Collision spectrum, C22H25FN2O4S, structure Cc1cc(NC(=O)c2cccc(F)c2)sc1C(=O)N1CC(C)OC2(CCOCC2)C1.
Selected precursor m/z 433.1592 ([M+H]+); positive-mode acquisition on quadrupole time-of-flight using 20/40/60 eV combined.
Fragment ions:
strong (>30%): 123.0246 [C7H4FO+] 262.0342 [C13H9FNO2S+] 433.1604 [C22H26FN2O4S+]
medium (5-30%): 95.0295 [C6H4F+]
weak (<5%): 141.0009 172.1339 [C9H18NO2+]
CCS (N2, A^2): 209.2
